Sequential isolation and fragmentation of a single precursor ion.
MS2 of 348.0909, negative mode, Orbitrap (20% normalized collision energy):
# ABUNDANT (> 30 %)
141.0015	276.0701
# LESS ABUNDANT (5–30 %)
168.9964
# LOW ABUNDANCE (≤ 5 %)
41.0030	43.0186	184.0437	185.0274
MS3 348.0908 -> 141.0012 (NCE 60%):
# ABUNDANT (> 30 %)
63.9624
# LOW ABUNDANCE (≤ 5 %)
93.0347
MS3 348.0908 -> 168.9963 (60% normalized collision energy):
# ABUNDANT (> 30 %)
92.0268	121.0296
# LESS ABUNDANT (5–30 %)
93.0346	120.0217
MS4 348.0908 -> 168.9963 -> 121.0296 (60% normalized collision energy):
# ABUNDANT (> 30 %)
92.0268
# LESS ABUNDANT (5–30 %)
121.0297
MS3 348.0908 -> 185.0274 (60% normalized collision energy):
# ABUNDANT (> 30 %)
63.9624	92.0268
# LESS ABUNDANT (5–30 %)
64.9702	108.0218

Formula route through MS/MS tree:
C17H18NO5S- -(C11H13NO3)-> C6H5O2S-
C17H18NO5S- -(C10H13NO2)-> C7H5O3S- -(OS)-> C7H5O2-
C17H18NO5S- -(C9H9NO2)-> C8H9O3S-
1. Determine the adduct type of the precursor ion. [M-H]-
2. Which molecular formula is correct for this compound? C17H19NO5S
3. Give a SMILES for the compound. CCOc1ccc(S(=O)(=O)N(C)Cc2ccccc2)cc1C(=O)O
